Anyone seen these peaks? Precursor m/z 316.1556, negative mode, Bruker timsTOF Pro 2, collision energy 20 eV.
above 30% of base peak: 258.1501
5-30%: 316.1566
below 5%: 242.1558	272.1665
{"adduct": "[M-H]-", "neutral_mass": "317.1627", "formula": "C18H23NO4", "smiles": "c1(NC(=O)CC2CC3CCC2C3)ccc(OCC(=O)O)cc1C"}
